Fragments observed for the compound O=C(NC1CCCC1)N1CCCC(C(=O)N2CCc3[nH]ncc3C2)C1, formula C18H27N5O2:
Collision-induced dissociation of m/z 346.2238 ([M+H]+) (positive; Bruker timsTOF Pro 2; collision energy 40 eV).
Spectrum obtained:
LARGE: 84.081; 107.061; 112.076; 124.087; 150.067; 235.156; 261.135. MEDIUM: 80.050; 94.065; 95.060; 109.076; 110.060; 122.071; 129.103; 136.087; 155.082; 206.130; 217.145; 223.144; 233.140.
